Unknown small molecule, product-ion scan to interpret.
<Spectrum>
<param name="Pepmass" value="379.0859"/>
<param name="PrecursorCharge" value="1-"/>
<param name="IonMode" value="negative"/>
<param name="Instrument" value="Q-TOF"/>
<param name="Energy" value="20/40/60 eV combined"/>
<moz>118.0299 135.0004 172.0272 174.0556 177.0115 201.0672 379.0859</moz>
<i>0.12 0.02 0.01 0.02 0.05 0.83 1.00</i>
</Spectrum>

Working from [M-H]-: M = 379.0859 + 1.0073 = 380.0932 Da.
Of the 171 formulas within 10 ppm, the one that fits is C21H17ClN2O3 (+1.1 ppm, RDBE 14).
Fragment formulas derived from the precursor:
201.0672 C11H9N2O2-, loss of C10H7ClO
177.0115 C10H6ClO-, loss of C11H10N2O2
118.0299 C7H4NO-, loss of C14H12ClNO2
Name: 5-(2-chlorophenyl)-N-[3-(cyclopropylcarbamoyl)phenyl]furan-2-carboxamide; Formula: C21H17ClN2O3; SMILES: O=C(NC1CC1)c1cccc(NC(=O)c2ccc(-c3ccccc3Cl)o2)c1
